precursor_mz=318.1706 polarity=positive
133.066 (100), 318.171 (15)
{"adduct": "[M+H]+", "neutral_mass": "317.1627", "formula": "C18H23NO4", "smiles": "C1(C(=O)N2CCCCC2CCC(=O)O)OCCc2ccccc21", "instrument": "Bruker timsTOF Pro 2", "collision_energy": "20 eV", "ccs": "169.9"}
